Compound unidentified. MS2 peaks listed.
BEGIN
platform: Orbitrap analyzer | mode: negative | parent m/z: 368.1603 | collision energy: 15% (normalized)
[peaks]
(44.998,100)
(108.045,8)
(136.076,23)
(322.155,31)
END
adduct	[M+HCOO]-
neutral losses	CH2O2 (formic acid from the adduct) to 322.155
formula	C19H21N3O2
smiles	CCOc1ccccc1NC(=O)Nc1cn(CC)c2ccccc12
